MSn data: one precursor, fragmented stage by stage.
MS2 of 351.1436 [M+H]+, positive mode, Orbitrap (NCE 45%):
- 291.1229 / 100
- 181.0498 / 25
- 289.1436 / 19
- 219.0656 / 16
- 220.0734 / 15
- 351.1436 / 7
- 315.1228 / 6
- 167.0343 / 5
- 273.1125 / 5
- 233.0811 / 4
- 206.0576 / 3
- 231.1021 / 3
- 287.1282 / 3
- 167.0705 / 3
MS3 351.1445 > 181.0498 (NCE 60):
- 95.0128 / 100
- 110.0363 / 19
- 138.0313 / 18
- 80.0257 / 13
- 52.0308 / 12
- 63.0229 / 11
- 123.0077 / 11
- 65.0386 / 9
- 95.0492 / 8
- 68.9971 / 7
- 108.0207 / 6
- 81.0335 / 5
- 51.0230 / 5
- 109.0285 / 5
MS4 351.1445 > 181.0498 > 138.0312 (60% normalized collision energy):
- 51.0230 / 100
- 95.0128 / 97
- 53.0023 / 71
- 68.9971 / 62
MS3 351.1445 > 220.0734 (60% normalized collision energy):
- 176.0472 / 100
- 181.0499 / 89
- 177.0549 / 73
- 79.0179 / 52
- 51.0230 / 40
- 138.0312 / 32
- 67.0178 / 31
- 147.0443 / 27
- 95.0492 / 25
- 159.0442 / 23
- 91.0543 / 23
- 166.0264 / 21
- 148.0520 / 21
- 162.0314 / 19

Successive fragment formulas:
C18H23O7+ -(C6H11O3)-> C12H12O4+
Q: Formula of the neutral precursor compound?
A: C18H22O7
Q: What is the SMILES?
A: COc1cc(OC)c2c(=O)cc(CC(O)CCCCC(=O)O)oc2c1
